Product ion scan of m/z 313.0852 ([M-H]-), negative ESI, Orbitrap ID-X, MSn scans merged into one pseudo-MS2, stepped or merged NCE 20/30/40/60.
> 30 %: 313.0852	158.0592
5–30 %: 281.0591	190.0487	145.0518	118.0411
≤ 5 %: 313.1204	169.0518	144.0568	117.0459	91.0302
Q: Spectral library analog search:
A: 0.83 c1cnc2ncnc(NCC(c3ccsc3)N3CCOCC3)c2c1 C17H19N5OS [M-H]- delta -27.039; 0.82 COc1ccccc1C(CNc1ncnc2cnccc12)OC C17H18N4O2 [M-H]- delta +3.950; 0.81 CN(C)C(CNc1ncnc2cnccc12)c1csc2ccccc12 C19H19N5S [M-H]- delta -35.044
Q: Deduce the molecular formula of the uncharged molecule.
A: C16H15ClN4O
Q: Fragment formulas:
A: 281.0591 C15H10ClN4-; 158.0592 C8H6N4-; 145.0518 C7H5N4-
Q: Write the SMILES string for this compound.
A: n1cnc(NCC(OC)c2ccccc2Cl)c2cccnc12
